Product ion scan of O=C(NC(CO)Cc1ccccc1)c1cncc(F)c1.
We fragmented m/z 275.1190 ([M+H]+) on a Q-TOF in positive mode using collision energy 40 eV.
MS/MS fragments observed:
     Ion m/z           RA
     91.0544           56
     96.0246           74
     97.0320           31
     98.0401          100
    115.0546           23
    117.0703           39
    124.0198           52
    141.0465           68
CCS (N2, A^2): 165.3
